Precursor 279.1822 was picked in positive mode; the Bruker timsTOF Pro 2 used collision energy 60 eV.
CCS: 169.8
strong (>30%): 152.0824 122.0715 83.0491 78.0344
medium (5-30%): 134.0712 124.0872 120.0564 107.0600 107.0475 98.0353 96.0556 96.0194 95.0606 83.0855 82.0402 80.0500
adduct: [M+H]+
formula: C14H22N4O2
groups: amide
smiles: CC1(C)CC(C(=O)NCC2CCOC2c2ncn[nH]2)C1
